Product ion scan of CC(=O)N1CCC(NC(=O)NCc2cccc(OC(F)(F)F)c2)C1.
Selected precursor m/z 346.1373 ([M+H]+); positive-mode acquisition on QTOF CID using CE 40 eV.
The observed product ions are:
- > 30 %: 87.093 129.103 175.037
- 5–30 %: 70.066 109.046 112.077 113.072 155.082
- ≤ 5 %: 85.041
CCS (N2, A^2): 171.0
